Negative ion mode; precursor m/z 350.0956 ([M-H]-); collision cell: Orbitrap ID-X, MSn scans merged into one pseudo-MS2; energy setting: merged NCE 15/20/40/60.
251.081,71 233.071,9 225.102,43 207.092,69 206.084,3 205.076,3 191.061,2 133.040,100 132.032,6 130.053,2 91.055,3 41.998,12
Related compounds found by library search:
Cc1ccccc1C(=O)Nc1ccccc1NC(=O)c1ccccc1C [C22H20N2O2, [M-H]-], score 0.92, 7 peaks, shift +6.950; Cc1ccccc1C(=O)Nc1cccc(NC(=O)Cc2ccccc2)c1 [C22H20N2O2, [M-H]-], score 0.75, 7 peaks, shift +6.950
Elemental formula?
C19H17N3O2S
Which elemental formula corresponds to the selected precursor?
C19H16N3O2S-
Write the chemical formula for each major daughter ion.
251.081 C15H11N2O2-, 233.071 C15H9N2O-, 225.102 C14H13N2O-, 207.092 C14H11N2-, 133.040 C7H5N2O-, 132.032 C7H4N2O-, 91.055 C7H7-, 41.998 CNO-
Informative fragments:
41.998 = cyanate
Annotated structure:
Cc1ccccc1C(=O)Nc1ccccc1NC(=O)Nc1cccs1
